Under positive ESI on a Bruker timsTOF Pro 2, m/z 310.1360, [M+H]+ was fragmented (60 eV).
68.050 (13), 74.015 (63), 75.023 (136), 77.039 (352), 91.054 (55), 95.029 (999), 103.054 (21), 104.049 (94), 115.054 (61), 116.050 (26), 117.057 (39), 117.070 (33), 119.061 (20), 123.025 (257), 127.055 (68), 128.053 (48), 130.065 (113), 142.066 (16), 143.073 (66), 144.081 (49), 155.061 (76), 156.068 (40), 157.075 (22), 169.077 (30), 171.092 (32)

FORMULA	C18H16FN3O
SMILES	O=C(NCCc1cnn(-c2ccccc2)c1)c1cccc(F)c1
NAME	3-fluoro-N-[2-(1-phenyl-1H-pyrazol-4-yl)ethyl]benzamide
